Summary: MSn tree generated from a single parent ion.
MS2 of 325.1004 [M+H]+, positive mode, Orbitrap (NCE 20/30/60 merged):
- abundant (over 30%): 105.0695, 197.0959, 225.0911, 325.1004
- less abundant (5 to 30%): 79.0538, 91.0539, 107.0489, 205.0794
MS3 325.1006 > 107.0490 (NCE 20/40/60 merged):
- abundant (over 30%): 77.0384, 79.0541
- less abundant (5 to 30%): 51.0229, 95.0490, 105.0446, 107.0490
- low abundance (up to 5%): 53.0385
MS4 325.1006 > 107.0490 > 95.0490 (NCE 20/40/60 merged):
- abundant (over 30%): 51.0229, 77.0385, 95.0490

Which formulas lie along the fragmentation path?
C18H17N2O2S+ -(C11H10N2OS)-> C7H7O+ -(C)-> C6H7O+
Deduce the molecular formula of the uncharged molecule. C18H16N2O2S. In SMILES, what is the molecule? C(=O)(Nc1nccs1)c1ccccc1OCCc1ccccc1.
